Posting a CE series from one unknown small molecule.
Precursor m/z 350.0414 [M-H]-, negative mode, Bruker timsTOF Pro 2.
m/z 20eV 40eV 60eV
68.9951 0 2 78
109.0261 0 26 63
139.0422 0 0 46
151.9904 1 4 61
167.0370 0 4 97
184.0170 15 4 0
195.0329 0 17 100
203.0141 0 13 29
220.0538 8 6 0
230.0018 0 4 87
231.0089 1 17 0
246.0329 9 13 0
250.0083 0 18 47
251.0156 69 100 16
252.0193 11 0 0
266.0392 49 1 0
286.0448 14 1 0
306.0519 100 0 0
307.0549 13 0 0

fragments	306.0519 C13H12ClF3NO2-; 286.0448 C13H11ClF2NO2-; 266.0392 C13H10ClFNO2-; 246.0329 C13H9ClNO2-; 230.0018 C12H5ClNO2-; 184.0170 C8H7ClNO2-; 151.9904 C7H3ClNO-; 109.0261 C4H4F3-
formula	C14H13ClF3NO4
smiles	FC(F)(F)C1(C(=O)O)CCN(C(=O)c2ccc(Cl)c(OC)c2)C1
